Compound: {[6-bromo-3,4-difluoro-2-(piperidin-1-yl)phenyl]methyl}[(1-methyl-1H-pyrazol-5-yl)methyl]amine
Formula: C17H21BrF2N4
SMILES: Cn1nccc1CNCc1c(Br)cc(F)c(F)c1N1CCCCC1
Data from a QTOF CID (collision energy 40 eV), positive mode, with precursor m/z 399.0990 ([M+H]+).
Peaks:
95.0607  0.04 [C5H7N2+]; 153.0389  0.14; 181.0711  0.02; 231.9572  0.13 [C8H5BrF2N+]; 233.9727  0.04 [C8H7BrF2N+]; 259.9886  0.17 [C10H9BrF2N+]; 288.0199  1.00 [C12H13BrF2N+]
